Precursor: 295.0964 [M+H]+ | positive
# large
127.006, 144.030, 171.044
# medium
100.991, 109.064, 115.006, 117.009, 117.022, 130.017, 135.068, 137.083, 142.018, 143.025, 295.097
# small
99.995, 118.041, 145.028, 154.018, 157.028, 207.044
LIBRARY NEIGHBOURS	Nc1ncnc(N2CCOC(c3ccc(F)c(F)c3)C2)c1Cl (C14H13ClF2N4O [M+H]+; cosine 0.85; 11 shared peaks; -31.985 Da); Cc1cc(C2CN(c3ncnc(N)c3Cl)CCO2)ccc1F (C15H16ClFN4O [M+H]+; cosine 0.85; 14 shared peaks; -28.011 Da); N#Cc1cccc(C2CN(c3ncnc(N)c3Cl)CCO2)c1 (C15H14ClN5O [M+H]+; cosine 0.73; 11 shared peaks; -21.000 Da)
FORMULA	C13H15ClN4O2
PRECURSOR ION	C13H16ClN4O2+
SMILES	Cc1ccc(C2CN(c3ncnc(N)c3Cl)CCO2)o1
INSTRUMENT	Bruker timsTOF Pro 2
COLLISION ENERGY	40 eV
CCS	166.4
